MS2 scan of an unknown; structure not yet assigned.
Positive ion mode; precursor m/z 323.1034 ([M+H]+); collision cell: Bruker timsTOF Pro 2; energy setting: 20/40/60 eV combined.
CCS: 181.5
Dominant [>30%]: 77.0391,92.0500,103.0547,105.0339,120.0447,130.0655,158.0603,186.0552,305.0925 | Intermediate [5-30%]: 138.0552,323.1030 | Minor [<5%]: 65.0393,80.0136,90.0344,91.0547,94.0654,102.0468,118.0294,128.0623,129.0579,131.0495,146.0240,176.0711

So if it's [M+H]+, the molecule itself is 323.1034 - 1.0073 = 322.0961 Da.
Even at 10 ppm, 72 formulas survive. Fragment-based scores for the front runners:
C11H14N8O2S +0.3 ppm, 100%
C9H16FN6O4P +2.0 ppm, 99%
C18H14N2O4 +2.4 ppm, 100%
C13H15ClN6O2 +5.0 ppm, 100%
C12H15N6O3P +5.6 ppm, 100%
Tied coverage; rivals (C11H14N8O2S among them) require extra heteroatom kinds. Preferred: C18H14N2O4, +2.4 ppm, RDBE 13.
Which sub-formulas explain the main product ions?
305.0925 C18H13N2O3+, loss of water (H2O)
186.0552 C11H8NO2+, loss of C7H7NO2
120.0447 C7H6NO+, loss of C11H9NO3
105.0339 C7H5O+, loss of C11H10N2O3; benzoyl
77.0391 C6H5+, loss of C12H10N2O4; phenyl
Identified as O=C(Cc1cc(-c2ccccc2)on1)Nc1cccc(C(=O)O)c1 (molecular formula C18H14N2O4).
